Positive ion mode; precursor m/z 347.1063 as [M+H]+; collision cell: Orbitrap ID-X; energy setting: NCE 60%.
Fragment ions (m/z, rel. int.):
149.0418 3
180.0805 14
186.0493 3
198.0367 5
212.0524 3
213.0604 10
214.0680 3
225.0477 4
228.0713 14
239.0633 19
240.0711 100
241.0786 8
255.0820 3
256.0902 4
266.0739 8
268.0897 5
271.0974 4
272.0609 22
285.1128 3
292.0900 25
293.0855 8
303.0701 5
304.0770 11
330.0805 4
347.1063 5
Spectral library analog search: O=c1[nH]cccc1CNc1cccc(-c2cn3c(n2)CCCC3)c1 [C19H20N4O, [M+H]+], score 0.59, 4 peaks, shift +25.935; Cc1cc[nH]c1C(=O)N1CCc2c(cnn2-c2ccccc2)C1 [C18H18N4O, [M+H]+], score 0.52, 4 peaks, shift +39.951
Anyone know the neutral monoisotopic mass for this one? 346.1001
Anyone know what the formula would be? C18H14N6S
Peak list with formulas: 330.0805 C18H12N5S+, 304.0770 C17H12N4S+, 303.0701 C17H11N4S+, 241.0786 C14H13N2S+, 240.0711 C14H12N2S+, 239.0633 C14H11N2S+, 225.0477 C13H9N2S+
